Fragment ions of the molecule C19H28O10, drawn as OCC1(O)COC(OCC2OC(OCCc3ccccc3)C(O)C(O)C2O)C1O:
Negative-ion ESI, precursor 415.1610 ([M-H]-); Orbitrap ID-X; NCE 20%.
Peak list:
strong (>30%): 89.024 [C3H5O3-] 101.024 [C4H5O3-] 131.035 [C5H7O4-] 149.045 [C5H9O5-]
medium (5-30%): 59.014 [C2H3O2-] 71.014 [C3H3O2-] 99.008 [C4H3O3-] 113.024 [C5H5O3-] 165.019 191.056 [C7H11O6-] 415.160 [C19H27O10-]
